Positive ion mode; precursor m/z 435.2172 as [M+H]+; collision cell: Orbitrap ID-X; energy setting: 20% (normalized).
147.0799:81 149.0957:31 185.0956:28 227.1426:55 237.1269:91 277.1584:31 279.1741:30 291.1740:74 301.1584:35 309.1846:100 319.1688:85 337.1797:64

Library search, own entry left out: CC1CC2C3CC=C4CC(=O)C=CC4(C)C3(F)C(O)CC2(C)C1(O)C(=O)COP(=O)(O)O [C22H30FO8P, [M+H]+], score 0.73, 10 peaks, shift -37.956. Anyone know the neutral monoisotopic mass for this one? 434.2105. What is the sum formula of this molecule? C24H31FO6. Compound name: Dexamethasone acetate. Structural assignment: CC(=O)OCC(=O)C1(O)C(C)CC2C3CCC4=CC(=O)C=CC4(C)C3(F)C(O)CC21C.
